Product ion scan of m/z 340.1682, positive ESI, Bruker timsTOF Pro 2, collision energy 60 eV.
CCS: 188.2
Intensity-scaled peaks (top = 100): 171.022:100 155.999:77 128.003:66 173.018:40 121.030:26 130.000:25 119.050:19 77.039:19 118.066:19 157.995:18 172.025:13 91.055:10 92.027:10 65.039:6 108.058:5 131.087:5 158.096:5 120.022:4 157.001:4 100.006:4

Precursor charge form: [M+H]+
Molecular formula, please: C18H26ClNO3
Substructures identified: methoxy; tertiary amine; benzene ring; aryl chloride
Inferred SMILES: CCCOc1c(Cl)cc(CN2CC(C3CCOC3)C2)cc1OC
Name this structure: 1-[(3-chloro-5-methoxy-4-propoxyphenyl)methyl]-3-(oxolan-3-yl)azetidine
